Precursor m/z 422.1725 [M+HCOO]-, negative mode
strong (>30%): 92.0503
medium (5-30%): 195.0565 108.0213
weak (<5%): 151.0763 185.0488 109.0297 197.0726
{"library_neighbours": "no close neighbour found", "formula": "C22H23N3O3", "smiles": "CCCOc1ccccc1Oc1ncccc1CNC(=O)Nc1ccccc1", "instrument": "Bruker timsTOF Pro 2", "collision_energy": "40 eV", "ccs": "205.9"}
